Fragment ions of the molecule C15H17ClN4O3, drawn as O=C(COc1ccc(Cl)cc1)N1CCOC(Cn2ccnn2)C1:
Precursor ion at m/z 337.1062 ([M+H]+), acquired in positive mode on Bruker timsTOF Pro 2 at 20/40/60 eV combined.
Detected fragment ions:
-----
(75.0233, 7) <C6H3+>
(77.0390, 17) <C6H5+>
(84.0450, 6) <C4H6NO+>
(85.0528, 6)
(86.0606, 15) <C4H8NO+>
(98.0605, 10) <C5H8NO+>
(100.0762, 9) <C5H10NO+>
(111.0000, 97) <C6H4Cl+>
(112.0762, 21) <C6H10NO+>
(113.0157, 27) <C6H6Cl+>
(139.0059, 6)
(141.0111, 72) <C7H6ClO+>
(141.0791, 21) <C5H9N4O+>
(167.0265, 8)
(212.0482, 32) <C10H11ClNO2+>
(238.0636, 7) <C12H13ClNO2+>
(240.0799, 6) <C12H15ClNO2+>
(268.0741, 24) <C13H15ClNO3+>
(337.1066, 100) <C15H18ClN4O3+>
-----
